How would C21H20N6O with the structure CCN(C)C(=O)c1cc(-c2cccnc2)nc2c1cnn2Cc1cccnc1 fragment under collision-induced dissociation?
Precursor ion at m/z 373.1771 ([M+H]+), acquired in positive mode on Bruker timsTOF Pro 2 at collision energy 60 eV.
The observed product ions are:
# intense (> 30 %)
92.050 [C6H6N+]	155.062	182.072	209.083 [C12H9N4+]	237.078 [C13H9N4O+]	286.108 [C17H12N5+]
# moderate (5–30 %)
93.058 [C6H7N+]	168.068	181.067	259.099	287.113
Collision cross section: 196.3
